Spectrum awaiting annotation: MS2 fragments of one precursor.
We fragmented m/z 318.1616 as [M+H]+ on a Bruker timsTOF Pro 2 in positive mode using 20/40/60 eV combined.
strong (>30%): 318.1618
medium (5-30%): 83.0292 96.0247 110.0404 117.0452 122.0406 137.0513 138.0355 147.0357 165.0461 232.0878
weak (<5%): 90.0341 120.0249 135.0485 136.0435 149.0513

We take [M+H]+, so the intact neutral weighs 318.1616 - 1.0073 = 317.1543 Da.
Exam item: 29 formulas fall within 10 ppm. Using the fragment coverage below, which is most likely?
C17H20FN3O2 +1.2 ppm, 95%
C10H17F2N9O +6.0 ppm, 88%
C13H16FN9 +9.6 ppm, 80%
Preferred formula C17H20FN3O2 -- +1.2 ppm, RDBE 9, strongest fragment support.
With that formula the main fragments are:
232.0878 C12H11FN3O+, loss of C5H10O
122.0406 C7H5FN+, loss of C10H16N2O2
120.0249 C7H3FN+, loss of C10H18N2O2
117.0452 C7H5N2+, loss of C10H16FNO2
96.0247 C5H3FN+, loss of C12H18N2O2
It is 3-(2-{5-[(2S,3S)-2-tert-butyloxolan-3-yl]-1,3,4-oxadiazol-2-yl}ethenyl)-5-fluoropyridine, C17H20FN3O2; SMILES string CC(C)(C)C1OCCC1c1nnc(C=Cc2cncc(F)c2)o1.
